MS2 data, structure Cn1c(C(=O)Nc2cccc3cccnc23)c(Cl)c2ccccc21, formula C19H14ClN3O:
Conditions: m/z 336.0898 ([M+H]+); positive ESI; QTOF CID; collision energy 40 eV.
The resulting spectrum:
# 5-30%
171.0560; 318.0795
# 30-100%
123.0007; 164.0270; 192.0219
CCS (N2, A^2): 174.8
